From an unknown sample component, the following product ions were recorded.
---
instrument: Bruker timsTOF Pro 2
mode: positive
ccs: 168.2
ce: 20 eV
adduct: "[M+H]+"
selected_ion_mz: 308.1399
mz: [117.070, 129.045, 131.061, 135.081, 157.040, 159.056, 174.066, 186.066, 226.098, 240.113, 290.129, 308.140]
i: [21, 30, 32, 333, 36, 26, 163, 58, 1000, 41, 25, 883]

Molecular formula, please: C18H17N3O2. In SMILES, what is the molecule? N1(C(=O)c2nncc3ccccc23)CCCCC1c1ccco1.
